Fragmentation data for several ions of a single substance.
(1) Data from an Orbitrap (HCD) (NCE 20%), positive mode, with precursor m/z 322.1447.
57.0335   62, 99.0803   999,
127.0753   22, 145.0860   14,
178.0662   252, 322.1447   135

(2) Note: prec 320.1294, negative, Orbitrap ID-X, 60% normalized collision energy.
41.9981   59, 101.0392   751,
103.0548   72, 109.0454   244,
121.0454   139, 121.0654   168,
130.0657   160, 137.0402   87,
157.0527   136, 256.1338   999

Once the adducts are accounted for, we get 321.1374 from 322.1447 as [M+H]+; 321.1367 from 320.1294 as [M-H]-.
formula: C17H20FNO4
fragments: from the [M-H]- precursor, 256.1338 C16H18NO2-, 130.0657 C9H8N-, 121.0654 C8H9O-, 109.0454 C7H6F-, 101.0392 C8H5-
smiles: CC1(C(=O)N2CCc3cc(F)c(C(=O)O)cc3C2)CCCOC1
